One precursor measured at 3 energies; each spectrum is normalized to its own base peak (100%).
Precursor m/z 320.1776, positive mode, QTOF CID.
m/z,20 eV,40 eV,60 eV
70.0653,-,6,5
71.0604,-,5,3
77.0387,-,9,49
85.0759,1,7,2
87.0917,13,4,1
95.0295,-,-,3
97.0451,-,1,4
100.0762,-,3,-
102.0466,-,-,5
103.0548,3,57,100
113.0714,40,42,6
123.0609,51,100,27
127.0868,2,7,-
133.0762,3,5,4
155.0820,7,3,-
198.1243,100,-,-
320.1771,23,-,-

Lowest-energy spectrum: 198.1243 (C9H16N3O2+) on top. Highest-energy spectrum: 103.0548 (C8H7+) on top.
Question: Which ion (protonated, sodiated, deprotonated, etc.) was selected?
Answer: [M+H]+
Question: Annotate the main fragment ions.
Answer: 198.1243 C9H16N3O2+; 123.0609 C8H8F+; 113.0714 C5H9N2O+; 103.0548 C8H7+; 87.0917 C4H11N2+; 77.0387 C6H5+
Question: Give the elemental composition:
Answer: C17H22FN3O2
Question: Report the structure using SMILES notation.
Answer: CC(c1cccc(F)c1)N1CCN(C(=O)C(=O)NC2CC2)CC1
